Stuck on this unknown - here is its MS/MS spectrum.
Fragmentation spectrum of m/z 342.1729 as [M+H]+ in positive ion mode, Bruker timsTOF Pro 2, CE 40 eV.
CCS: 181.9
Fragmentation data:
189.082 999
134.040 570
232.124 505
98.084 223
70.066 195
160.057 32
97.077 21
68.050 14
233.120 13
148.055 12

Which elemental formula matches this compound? C18H20FN5O
Structural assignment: CN1CCN(Cc2ccc(C#N)c(F)c2)CC1c1nc(C2CC2)no1
